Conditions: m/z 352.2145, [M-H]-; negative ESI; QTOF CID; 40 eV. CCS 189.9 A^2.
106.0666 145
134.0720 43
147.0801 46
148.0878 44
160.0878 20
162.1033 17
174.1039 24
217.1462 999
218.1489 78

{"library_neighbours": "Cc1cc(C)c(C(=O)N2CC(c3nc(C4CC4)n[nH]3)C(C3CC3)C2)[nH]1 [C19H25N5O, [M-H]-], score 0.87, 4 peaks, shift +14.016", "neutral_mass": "353.2216", "formula": "C20H27N5O", "fragments": "217.1462 C12H17N4-; 147.0801 C10H11O-; 106.0666 C7H8N-", "smiles": "CN(C(=O)C(C)N1CCC(c2n[nH]c(C3CC3)n2)CC1)c1ccccc1"}
